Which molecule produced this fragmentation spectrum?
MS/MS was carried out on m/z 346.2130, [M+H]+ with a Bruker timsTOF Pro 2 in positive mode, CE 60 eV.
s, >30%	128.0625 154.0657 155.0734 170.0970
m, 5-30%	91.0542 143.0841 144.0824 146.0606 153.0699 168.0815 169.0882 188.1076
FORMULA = C19H27N3O3
SMILES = Cc1ccc(N2CCCC2)c(C(=O)N2CCCC(O)(CC(N)=O)C2)c1
